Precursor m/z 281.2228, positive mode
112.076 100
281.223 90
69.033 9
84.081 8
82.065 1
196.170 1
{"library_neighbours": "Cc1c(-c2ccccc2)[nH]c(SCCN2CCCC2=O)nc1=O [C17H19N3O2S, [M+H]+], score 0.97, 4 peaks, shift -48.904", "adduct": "[M+H]+", "formula": "C16H28N2O2", "fragments": "112.076 C6H10NO+, 84.081 C5H10N+, 69.033 C4H5O+", "smiles": "O=C1CCCN1CCN1CCOC(C2CCCCC2)C1", "instrument": "Bruker timsTOF Pro 2", "collision_energy": "20/40/60 eV combined", "ccs": "172.1"}
